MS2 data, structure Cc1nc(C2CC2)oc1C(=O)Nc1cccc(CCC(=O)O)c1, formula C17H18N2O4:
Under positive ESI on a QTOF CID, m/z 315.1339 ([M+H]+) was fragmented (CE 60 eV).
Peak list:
abundant [> 30 %]: 94.066 [C6H8N+]	115.055 [C9H7+]	124.077 [C7H10NO+]
less abundant [5–30 %]: 77.039 [C6H5+]	91.054 [C7H7+]	103.054 [C8H7+]	104.050 [C7H6N+]	116.050 [C8H6N+]	117.058 [C8H7N+]	122.061 [C7H8NO+]	128.050 [C9H6N+]	132.045 [C8H6NO+]	140.050	142.066	143.074	170.061
